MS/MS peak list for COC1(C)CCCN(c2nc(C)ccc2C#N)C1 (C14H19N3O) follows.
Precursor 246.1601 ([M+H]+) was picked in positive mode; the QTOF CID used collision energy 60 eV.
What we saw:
m/z;相対強度 %;帰属
117.047;100;C7H5N2+
90.035;100;C6H4N+
92.050;28;C6H6N+
170.074;27;C10H8N3+
119.061;23;C7H7N2+
181.077;23;C12H9N2+
171.082;22;
182.083;21;C12H10N2+
146.073;19;C8H8N3+
82.066;18;C5H8N+
198.103;16;C12H12N3+
158.072;14;C9H8N3+
145.076;13;C9H9N2+
134.072;13;C7H8N3+
184.088;12;C11H10N3+
144.066;12;
143.061;10;C9H7N2+
159.093;10;C10H11N2+
157.074;10;
169.075;9;C11H9N2+
